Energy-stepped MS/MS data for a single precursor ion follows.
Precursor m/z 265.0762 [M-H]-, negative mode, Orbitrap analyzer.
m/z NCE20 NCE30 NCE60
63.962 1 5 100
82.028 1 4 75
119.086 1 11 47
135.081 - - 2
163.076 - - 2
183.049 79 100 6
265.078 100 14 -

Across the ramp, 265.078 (C11H13N4O2S-) is the base peak at the low end and 63.962 (O2S-) at the high end.
Formula	C11H14N4O2S
Name	2,4,6-trimethyl-N-(1H-1,2,4-triazol-3-yl)benzene-1-sulfonamide
Smiles	Cc1cc(C)c(S(=O)(=O)Nc2ncn[nH]2)c(C)c1
